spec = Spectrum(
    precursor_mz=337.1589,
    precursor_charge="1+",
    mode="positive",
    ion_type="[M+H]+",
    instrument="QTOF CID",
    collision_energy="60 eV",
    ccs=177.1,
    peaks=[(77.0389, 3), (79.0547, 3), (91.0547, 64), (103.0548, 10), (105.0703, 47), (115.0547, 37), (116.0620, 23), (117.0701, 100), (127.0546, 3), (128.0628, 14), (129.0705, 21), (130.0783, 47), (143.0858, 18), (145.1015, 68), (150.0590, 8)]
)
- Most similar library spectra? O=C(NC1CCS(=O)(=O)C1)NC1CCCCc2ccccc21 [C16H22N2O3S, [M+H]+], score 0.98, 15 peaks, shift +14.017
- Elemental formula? C17H24N2O3S
- Which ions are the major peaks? 145.1015 C11H13+; 130.0783 C10H10+; 129.0705 C10H9+; 117.0701 C9H9+; 116.0620 C9H8+; 115.0547 C9H7+; 105.0703 C8H9+; 91.0547 C7H7+
- Characteristic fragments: 91.0547 = benzyl/tropylium
- Identify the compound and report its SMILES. CC1CS(=O)(=O)CCN1C(=O)NC1CCCCc2ccccc21
